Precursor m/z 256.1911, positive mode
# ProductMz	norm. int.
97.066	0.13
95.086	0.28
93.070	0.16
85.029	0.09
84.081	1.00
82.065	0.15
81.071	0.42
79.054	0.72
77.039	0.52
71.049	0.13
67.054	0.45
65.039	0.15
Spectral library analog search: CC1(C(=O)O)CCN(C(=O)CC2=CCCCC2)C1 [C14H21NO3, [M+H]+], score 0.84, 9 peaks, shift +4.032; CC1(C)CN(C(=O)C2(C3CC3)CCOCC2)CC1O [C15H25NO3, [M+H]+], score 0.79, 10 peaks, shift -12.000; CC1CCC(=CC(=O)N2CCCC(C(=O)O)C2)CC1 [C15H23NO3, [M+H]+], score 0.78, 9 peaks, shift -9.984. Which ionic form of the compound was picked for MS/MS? [M+H]+. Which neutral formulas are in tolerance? C14H25NO3 (+1.5 ppm), C7H22FN7O2 (+7.5 ppm), C12H22FN5 (-8.2 ppm). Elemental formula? C14H25NO3. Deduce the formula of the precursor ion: C14H26NO3+. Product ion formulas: 95.086 C7H11+, 93.070 C7H9+, 84.081 C5H10N+, 81.071 C6H9+, 79.054 C6H7+, 77.039 C6H5+, 67.054 C5H7+, 65.039 C5H5+. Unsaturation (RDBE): 3. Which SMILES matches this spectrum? COC1CCN(C(=O)CCC2CCCCO2)CC1. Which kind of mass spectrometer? Bruker timsTOF Pro 2. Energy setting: 60 eV. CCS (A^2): 160.8.
